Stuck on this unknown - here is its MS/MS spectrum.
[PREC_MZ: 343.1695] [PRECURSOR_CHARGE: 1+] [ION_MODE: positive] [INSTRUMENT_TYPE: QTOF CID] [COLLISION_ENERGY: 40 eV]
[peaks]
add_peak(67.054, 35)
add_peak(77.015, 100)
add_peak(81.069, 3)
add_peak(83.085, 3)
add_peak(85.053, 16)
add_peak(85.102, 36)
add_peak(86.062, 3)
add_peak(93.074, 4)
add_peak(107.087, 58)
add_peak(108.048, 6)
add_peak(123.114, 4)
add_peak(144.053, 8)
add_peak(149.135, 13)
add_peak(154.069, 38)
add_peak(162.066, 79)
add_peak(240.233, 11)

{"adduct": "[M+H]+", "neutral_mass": "342.1613", "precursor_ion": "C16H27N2O4S+", "formula": "C16H26N2O4S", "groups": "amide, sulfonamide, morpholine", "smiles": "O=S(=O)(CC1C2CC3CC(C2)CC1C3)N1CCOC(C(N)=O)C1", "name": "4-[(adamantan-2-yl)methanesulfonyl]morpholine-2-carboxamide"}
